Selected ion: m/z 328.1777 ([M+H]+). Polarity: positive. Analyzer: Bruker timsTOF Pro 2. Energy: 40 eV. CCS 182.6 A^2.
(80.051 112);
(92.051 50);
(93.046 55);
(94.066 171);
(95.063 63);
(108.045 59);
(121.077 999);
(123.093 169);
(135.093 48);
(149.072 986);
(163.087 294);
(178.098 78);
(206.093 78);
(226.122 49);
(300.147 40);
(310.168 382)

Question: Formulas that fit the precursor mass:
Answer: C17H21N5O2 (+2.7 ppm), C11H23F2N5O4 (-4.2 ppm), C9H26ClN9S (-4.9 ppm), C10H26N5O5P (+10.0 ppm); 30 CHNOPSFCl formulas within 10 ppm
Question: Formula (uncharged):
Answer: C17H21N5O2
Question: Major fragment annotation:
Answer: 310.168 C17H20N5O+; 163.087 C9H11N2O+; 149.072 C8H9N2O+; 123.093 C7H11N2+; 121.077 C7H9N2+
Question: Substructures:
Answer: amide, pyridine, morpholine, pyrazole
Question: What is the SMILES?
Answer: Cn1cc(C(=O)Nc2ccc(N3CCOCC3)cn2)c(C2CC2)n1
